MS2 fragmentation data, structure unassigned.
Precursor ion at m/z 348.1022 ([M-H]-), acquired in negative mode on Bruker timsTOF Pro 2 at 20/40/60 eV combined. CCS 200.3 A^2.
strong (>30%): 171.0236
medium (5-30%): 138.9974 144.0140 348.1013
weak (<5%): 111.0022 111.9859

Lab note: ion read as [M-H]-, so M = 348.1022 + 1.0073 = 349.1095 Da.
Elemental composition C16H19N3O4S (-0.4 ppm, RDBE 9), picked from 86 formulas within 10 ppm.
Interpretation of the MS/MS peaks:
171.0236 C6H7N2O2S-, loss of C10H11NO2
144.0140 C5H6NO2S-, loss of C11H12N2O2
138.9974 C5H3N2OS-, loss of C11H15NO3
Correct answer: COC(=O)Cc1csc(NC(=O)NCCc2ccc(OC)cc2)n1 with formula C16H19N3O4S
